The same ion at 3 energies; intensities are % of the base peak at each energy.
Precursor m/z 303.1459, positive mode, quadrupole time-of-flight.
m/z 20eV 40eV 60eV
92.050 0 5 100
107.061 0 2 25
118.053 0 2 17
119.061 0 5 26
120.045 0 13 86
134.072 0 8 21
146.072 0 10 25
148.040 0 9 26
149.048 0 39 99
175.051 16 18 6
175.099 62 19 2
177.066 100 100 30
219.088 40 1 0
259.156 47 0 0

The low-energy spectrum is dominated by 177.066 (C9H9N2O2+), the high-energy spectrum by 92.050 (C6H6N+).
ADDUCT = [M+H]+
FRAGMENTS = 259.156 C14H19N4O+, 219.088 C10H11N4O2+, 177.066 C9H9N2O2+, 175.051 C9H7N2O2+, 148.040 C8H6NO2+, 134.072 C7H8N3+, 120.045 C7H6NO+, 119.061 C7H7N2+
FORMULA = C15H18N4O3
SMILES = CC(C)Cc1nc(CNc2ccc3oc(=O)n(C)c3c2)no1
